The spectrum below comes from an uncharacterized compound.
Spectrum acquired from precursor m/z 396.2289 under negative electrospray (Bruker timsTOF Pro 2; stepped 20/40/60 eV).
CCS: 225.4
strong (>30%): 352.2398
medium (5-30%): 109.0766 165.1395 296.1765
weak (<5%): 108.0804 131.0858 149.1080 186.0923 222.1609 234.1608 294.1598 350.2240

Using [M-H]-, the arithmetic 396.2289 + 1.0073 gives 397.2362 Da for M.
10 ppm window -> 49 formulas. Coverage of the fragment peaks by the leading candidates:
C23H31N3O3 -0.9 ppm, 99%
C17H32N7O2P +1.7 ppm, 99%
C16H28FN9O2 +3.0 ppm, 99%
Parsimony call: C23H31N3O3 (-0.9 ppm, RDBE 10) beats C17H32N7O2P, which covers the fragments equally but needs more heteroatom kinds.
So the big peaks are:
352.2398 C22H30N3O-, loss of carbon dioxide (CO2)
296.1765 C18H22N3O-, loss of C5H8O2
165.1395 C10H17N2-, loss of C13H13NO3
149.1080 C9H13N2-, loss of C14H17NO3
109.0766 C6H9N2-, loss of C17H21NO3
Portions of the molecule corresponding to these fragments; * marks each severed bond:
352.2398 *C1(c2ccccc2)CCN(C(=O)c2cc(C(C)C)n(C(C)(C)C)n2)CC1
296.1765 *n1nc(C(=O)N2CCC(*)(c3ccccc3)CC2)cc1C(C)C
165.1395 *c1cc(C(C)C)n(C(C)(C)C)n1
109.0766 *c1cc(C(C)C)n(*)n1
Final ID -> CC(C)c1cc(C(=O)N2CCC(C(=O)O)(c3ccccc3)CC2)nn1C(C)(C)C | C23H31N3O3
